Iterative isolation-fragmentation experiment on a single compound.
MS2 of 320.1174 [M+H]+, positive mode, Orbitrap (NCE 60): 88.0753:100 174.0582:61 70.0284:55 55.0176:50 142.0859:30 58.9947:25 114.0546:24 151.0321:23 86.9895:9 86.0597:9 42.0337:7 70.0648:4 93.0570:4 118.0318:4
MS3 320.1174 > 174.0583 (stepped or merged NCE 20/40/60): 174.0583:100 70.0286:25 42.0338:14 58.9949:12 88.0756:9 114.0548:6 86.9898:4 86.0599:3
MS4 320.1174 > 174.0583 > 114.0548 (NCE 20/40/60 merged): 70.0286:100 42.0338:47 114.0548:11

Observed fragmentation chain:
C14H18N5O2S+ -(C7H6N4)-> C7H12NO2S+ -(C2H4S)-> C5H8NO2+
FORMULA: C14H17N5O2S
SMILES: O=C(CCSc1nnnn1-c1ccccc1)N1CCOCC1
